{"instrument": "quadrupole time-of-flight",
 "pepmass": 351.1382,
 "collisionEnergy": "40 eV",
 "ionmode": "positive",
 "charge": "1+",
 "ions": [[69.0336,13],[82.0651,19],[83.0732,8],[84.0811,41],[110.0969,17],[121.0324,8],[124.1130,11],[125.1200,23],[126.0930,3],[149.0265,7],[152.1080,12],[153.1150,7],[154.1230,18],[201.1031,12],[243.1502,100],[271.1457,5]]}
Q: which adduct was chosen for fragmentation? [M+H]+. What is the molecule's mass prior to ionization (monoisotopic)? 350.1300. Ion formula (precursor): C17H23N2O4S+. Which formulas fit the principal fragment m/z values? 243.1502 C15H19N2O+, 154.1230 C9H16NO+, 152.1080 C9H14NO+, 125.1200 C8H15N+, 110.0969 C7H12N+, 84.0811 C5H10N+, 82.0651 C5H8N+, 69.0336 C4H5O+. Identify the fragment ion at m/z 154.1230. C9H16NO+. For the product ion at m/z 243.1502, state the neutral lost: C2H4O3S. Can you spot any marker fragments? 84.0811 = tetrahydropyridinium (piperidine type). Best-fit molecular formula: C17H22N2O4S. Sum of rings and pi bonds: 8. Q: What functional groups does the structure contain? amide, sulfone, nitrile, benzene ring, piperidine. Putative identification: 4-{[1-(2-methanesulfonyl-2-methylpropanoyl)piperidin-4-yl]oxy}benzonitrile. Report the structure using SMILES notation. CC(C)(C(=O)N1CCC(Oc2ccc(C#N)cc2)CC1)S(C)(=O)=O.
